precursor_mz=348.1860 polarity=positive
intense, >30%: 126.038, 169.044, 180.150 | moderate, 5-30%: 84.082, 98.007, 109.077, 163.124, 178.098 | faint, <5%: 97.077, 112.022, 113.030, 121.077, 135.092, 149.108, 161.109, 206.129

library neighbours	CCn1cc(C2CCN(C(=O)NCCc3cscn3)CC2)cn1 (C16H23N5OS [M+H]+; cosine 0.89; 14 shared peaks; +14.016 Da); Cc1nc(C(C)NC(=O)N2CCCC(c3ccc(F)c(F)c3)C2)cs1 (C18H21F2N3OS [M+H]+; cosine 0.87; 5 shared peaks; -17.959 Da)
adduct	[M+H]+
candidate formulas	C18H31Cl2NO (+1.3 ppm), C17H25N5OS (+2.1 ppm), C9H21F4N9O (-5.2 ppm); 35 CHNOPSFCl formulas within 10 ppm
formula	C17H25N5OS
precursor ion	C17H26N5OS+
diagnostic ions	84.082 = tetrahydropyridinium (piperidine type)
smiles	C(NC(=O)N1CCC(c2cnn(CC)c2)CC1)C(C)c1nccs1
instrument	Bruker timsTOF Pro 2
collision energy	40 eV
ccs	190.6
